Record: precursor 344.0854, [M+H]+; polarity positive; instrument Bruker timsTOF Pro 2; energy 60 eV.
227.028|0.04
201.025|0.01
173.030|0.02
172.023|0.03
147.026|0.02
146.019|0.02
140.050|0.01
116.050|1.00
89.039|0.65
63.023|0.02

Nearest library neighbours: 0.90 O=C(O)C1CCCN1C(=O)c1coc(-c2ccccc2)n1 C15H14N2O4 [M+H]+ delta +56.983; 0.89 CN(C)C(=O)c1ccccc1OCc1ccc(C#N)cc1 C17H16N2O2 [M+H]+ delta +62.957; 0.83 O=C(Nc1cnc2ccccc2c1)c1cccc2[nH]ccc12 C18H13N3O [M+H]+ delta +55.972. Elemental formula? C20H13N3OS. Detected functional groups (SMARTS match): nitrile; benzene ring; thiophene; pyrimidine. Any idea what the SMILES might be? N#Cc1ccc(Cn2cnc3scc(-c4ccccc4)c3c2=O)cc1.
